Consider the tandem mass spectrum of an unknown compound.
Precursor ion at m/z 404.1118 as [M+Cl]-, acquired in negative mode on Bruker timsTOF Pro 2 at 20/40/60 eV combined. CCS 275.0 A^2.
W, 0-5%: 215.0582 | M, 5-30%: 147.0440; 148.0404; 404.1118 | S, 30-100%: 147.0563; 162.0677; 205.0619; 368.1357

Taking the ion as [M+Cl]-, the neutral mass is 404.1118 - 34.9694 = 369.1424 Da.
Neutral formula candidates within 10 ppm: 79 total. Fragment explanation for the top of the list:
C17H23NO8 +0.1 ppm, 100%
C12H20N9O3P -0.7 ppm, 100%
C18H19N5O4 -3.5 ppm, 100%
C18H19N5O4 or C17H23NO8? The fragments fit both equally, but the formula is C18H19N5O4 (-3.5 ppm, RDBE 12).
Subformula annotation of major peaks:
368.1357 C18H18N5O4-, loss of hydrogen chloride (ClH)
205.0619 C10H9N2O3-, loss of C8H10ClN3O
162.0677 C8H8N3O-, loss of C10H11ClN2O3
148.0404 C8H6NO2-, loss of C10H13ClN4O2
147.0563 C8H7N2O-, loss of C10H12ClN3O3
Matched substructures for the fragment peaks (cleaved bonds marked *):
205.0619 *C(=O)NCc1cccc(OCC(N)=O)c1
162.0677 *Nc1cc(-c2ccco2)nn1C
148.0404 *c1cccc(OCC(N)=O)c1
147.0563 *c1cc(-c2ccco2)nn1C
Result: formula C18H19N5O4, SMILES Cn1nc(-c2ccco2)cc1NC(=O)NCc1cccc(OCC(N)=O)c1
